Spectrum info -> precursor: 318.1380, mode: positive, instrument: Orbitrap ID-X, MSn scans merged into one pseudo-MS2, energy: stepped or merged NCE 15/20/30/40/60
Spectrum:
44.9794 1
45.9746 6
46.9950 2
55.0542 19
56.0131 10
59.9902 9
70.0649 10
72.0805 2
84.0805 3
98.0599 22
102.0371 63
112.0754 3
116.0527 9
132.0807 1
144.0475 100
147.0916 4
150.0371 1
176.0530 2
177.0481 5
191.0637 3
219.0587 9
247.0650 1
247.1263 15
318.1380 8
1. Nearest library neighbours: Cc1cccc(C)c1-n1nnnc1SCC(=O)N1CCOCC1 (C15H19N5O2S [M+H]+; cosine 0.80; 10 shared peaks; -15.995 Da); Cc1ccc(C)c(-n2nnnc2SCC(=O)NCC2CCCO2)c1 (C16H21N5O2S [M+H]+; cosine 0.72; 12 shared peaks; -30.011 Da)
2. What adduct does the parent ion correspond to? [M+H]+
3. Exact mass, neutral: 317.1310
4. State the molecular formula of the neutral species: C15H19N5OS
5. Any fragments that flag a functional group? 70.0649 = pyrrolinium (proline/pyrrolidine immonium)
6. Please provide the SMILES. Cc1ccc(-n2nnnc2SCC(=O)N2CCCC2)cc1C
7. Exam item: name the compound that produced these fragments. 2-[1-(3,4-dimethylphenyl)tetrazol-5-yl]sulfanyl-1-pyrrolidin-1-ylethanone
